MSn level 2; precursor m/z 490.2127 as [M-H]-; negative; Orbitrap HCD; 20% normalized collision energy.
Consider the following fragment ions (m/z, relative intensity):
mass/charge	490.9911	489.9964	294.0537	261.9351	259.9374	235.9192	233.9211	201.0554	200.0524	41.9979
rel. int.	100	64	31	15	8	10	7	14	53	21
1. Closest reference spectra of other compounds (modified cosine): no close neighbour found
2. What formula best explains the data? C23H33N5O5S
